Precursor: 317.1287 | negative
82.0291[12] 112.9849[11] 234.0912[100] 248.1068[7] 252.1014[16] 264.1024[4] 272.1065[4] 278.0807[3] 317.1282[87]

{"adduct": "[M-H]-", "formula": "C20H18N2O2", "fragments": "272.1065 C19H14NO-, 264.1024 C17H14NO2-, 234.0912 C16H12NO-, 82.0291 C4H4NO-", "groups": "amide, methoxy, benzene ring, pyridine", "smiles": "COc1cccc(-c2cc(C(=O)NC3CC3)c3ccccc3n2)c1", "instrument": "Orbitrap ID-X", "collision_energy": "NCE 20%"}
